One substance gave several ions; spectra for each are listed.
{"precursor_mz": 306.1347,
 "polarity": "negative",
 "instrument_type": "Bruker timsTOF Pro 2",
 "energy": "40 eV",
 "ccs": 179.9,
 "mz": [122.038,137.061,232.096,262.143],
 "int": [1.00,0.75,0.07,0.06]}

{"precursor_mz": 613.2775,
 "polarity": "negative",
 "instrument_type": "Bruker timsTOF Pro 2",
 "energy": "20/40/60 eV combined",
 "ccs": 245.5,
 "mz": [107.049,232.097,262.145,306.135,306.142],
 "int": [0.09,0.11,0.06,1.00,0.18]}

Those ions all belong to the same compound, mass 307.1420 from 306.1347 as [M-H]-; 307.1424 from 613.2775 as [2M-H]-.
Q: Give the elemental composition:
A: C16H21NO5
Q: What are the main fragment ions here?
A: from the [2M-H]- precursor, 306.135 C16H20NO5-; 262.145 C15H20NO3-; 232.097 C13H14NO3-; 107.049 C7H7O-
Q: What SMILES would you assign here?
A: COc1cc(OC)cc(C(=O)NC2(C(=O)O)CCCCC2)c1
Q: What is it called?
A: 1-(3,5-dimethoxybenzamido)cyclohexane-1-carboxylic acid
